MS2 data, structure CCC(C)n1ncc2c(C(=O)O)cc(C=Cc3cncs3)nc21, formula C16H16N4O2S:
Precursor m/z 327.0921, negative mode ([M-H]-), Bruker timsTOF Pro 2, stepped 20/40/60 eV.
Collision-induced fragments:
DOMINANT (over 30%): m/z 283.1028 [C15H15N4S-]
INTERMEDIATE (5 to 30%): m/z 171.0153, 198.0253, 200.0416, 226.0342
MINOR (up to 5%): m/z 197.0184, 199.0335, 227.0470, 256.0915, 327.0933 [C16H15N4O2S-]
CCS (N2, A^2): 188.5
